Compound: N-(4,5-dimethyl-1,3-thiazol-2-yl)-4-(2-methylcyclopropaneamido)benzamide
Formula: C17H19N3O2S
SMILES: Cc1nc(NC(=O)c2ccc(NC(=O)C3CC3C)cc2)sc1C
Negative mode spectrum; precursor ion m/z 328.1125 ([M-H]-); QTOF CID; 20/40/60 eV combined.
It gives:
above 30% of base peak: 242.0938 328.1130 [C17H18N3O2S-]. 5-30%: 92.0515 [C6H6N-] 117.0459 [C7H5N2-] 127.0340 [C5H7N2S-] 159.0439 [C10H7O2-] 160.0520 174.0926 [C11H12NO-] 199.0878 [C12H11N2O-].
CCS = 191.2
